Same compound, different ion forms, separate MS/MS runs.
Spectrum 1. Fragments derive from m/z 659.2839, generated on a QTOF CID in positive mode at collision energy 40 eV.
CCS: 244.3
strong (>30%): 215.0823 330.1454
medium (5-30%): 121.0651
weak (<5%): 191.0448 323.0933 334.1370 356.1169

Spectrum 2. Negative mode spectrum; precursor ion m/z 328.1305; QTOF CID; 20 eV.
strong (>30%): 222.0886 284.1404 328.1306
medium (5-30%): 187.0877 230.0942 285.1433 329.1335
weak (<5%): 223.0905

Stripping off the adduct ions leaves 329.1383 from 659.2839 as [2M+H]+, 329.1378 from 328.1305 as [M-H]-.
1. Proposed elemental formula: C17H19N3O4
2. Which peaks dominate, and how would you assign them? from the [M-H]- precursor, 284.1404 C16H18N3O2-; 230.0942 C12H12N3O2-; 222.0886 C10H12N3O3-; 187.0877 C11H11N2O-
3. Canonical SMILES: COc1ccc(Cn2cc(C(=O)N3CCC(C(=O)O)C3)cn2)cc1
